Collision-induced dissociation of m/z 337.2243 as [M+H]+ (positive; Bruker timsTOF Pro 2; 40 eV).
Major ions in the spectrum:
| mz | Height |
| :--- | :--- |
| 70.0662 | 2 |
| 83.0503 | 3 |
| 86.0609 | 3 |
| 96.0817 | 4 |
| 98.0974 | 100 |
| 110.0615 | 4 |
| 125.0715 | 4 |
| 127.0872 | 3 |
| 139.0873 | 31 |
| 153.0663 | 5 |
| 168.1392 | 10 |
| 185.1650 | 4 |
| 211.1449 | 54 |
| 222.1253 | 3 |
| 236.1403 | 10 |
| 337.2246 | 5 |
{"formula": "C17H28N4O3", "smiles": "c1(C)noc(CC)c1NC(=O)NC1CCN(CC2CCOC2)CC1", "name": "3-(5-ethyl-3-methyl-1,2-oxazol-4-yl)-1-{1-[(oxolan-3-yl)methyl]piperidin-4-yl}urea"}
